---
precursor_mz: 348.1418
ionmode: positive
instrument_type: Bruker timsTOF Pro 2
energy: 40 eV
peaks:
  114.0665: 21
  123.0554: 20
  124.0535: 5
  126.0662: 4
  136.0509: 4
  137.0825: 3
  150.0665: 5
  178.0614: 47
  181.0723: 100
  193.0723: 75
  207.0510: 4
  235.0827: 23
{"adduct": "[M+H]+", "formula": "C14H17N7O4", "rdbe": "10", "groups": "amide; methoxy; imidazole; pyrazole; pyrimidine", "smiles": "COc1cc(NC(=O)CCn2cnc3c2c(=O)n(C)c(=O)n3C)n[nH]1"}
